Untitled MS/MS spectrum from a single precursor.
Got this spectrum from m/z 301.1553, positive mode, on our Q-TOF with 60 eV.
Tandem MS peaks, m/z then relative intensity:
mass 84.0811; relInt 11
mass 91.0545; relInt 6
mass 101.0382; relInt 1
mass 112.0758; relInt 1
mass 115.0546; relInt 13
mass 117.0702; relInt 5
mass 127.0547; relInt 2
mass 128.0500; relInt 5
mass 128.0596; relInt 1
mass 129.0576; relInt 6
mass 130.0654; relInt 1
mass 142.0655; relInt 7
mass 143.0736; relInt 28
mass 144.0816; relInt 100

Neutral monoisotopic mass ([M+H]+): 301.1553 - 1.0073 = 300.1480 Da
Exam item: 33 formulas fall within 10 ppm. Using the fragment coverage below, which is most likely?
C8H22FN6O3P +1.7 ppm, 93%
C17H20N2O3 +2.1 ppm, 99%
C15H17FN6 -6.2 ppm, 98%
Fragment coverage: C17H20N2O3 equals C15H17FN6. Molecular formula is C17H20N2O3 (+2.1 ppm, RDBE 9).
Annotated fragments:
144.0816 C10H10N+, loss of C7H11NO3
143.0736 C10H9N+, loss of C7H12NO3
142.0655 C10H8N+, loss of C7H13NO3
115.0546 C9H7+, loss of C8H14N2O3
84.0811 C5H10N+, loss of C12H11NO3; tetrahydropyridinium (piperidine type)
Possible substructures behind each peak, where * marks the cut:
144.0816 *Cc1c[nH]c2cccc(C)c12
143.0736 *Cc1c[nH]c2cccc(C)c12
142.0655 *Cc1c[nH]c2cccc(C)c12
84.0811 *C1CCCN(*)C1
Assigned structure Cc1cccc2[nH]cc(CC(=O)N3CCCC(C(=O)O)C3)c12; molecular formula C17H20N2O3.
